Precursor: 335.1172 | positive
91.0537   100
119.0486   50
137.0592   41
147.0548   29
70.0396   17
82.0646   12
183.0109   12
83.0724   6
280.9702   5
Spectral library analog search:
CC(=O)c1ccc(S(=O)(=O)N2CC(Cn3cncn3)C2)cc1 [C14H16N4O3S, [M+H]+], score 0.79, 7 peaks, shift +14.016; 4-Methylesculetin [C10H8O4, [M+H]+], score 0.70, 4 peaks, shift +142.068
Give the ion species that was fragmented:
[M+H]+
Neutral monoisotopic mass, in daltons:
334.1100
Chemical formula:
C15H18N4O3S
Label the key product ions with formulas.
119.0486 C8H7O+, 91.0537 C7H7+, 70.0396 C2H4N3+
Report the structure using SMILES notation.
CC(=O)c1cccc(S(=O)(=O)N2CCC(n3nccn3)CC2)c1
MS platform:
Orbitrap ID-X
Which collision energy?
NCE 60%
